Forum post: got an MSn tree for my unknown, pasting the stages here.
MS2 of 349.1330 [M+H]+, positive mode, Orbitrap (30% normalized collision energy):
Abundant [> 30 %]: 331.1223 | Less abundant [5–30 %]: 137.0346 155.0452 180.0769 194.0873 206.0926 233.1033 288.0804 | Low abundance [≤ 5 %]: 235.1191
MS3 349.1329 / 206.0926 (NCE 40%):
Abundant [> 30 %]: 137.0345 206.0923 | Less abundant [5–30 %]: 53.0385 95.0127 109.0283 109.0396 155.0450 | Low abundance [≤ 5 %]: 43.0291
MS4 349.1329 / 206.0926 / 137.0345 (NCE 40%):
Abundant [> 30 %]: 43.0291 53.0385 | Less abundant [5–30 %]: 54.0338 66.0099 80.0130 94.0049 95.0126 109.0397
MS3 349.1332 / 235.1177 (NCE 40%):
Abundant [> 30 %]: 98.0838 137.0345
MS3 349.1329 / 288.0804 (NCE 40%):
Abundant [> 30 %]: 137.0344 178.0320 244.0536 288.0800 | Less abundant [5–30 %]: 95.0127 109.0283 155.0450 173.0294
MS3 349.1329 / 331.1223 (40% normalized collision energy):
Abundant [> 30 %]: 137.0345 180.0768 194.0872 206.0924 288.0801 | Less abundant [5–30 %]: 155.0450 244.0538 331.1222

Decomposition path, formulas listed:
C16H21N4O3S+, minus C6H9NOS gives C10H12N3O2+, minus C4H7N gives C6H5N2O2+
C16H21N4O3S+, minus C5H6OS gives C11H15N4O2+
C16H21N4O3S+, minus C2H7NO gives C14H14N3O2S+
C16H21N4O3S+, minus H2O gives C16H19N4O2S+
Suggest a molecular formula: C16H20N4O3S. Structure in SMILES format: Cn1nc(C(=O)N2CCN(CC(O)c3cccs3)CC2)ccc1=O.
